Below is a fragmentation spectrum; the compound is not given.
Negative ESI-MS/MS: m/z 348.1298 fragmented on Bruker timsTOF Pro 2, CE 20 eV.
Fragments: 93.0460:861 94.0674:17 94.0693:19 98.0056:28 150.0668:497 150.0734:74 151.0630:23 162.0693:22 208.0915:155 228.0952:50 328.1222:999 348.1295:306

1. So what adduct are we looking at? [M-H]-
2. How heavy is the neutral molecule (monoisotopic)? 349.1373
3. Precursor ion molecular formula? C16H19FN5OS-
4. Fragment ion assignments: 328.1222 C16H18N5OS-, 208.0915 C10H14N3S-, 150.0668 C7H8N3O-, 93.0460 C5H5N2-
5. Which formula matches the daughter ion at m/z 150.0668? C7H8N3O-
6. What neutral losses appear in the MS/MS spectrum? FH (hydrogen fluoride) to 328.1222
7. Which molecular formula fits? C16H20FN5OS
8. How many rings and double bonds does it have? 9
9. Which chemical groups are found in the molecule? tertiary amine, urea, pyridine, pyrrolidine, thiazole
10. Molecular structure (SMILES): CN(CC1CC(F)CN1Cc1nccs1)C(=O)Nc1cccnc1
